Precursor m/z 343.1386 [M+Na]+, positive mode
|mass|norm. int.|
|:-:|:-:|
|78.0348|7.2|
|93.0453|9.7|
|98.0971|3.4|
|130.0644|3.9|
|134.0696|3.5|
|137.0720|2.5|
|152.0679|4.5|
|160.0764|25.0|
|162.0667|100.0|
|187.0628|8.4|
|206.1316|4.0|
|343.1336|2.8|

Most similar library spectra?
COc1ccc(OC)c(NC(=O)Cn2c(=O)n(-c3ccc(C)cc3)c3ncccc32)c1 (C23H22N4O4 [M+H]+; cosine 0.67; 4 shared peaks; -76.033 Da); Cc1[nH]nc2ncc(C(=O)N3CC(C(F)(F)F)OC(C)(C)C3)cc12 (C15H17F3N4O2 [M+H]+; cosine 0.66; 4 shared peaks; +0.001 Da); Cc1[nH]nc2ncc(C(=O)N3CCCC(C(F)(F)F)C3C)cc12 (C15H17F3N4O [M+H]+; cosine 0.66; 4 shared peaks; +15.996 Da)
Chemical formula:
C15H20N4O4
Determine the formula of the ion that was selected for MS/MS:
C15H20N4NaO4+
Assign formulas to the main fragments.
187.0628 C9H7N4O+; 162.0667 C8H8N3O+; 78.0348 C5H4N+
Report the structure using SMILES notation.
n12ccccc1nn(CCOC(=O)CNC(=O)C(C)CC)c2=O
MS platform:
Bruker timsTOF Pro 2
Collision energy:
40 eV
CCS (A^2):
178.1
